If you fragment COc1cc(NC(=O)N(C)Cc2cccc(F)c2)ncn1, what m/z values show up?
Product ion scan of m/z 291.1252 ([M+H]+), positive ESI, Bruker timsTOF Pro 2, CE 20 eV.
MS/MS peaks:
(109.045,47) (140.088,42) (152.046,100) (234.104,21) (260.083,10) (291.126,56)
CCS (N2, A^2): 164.2
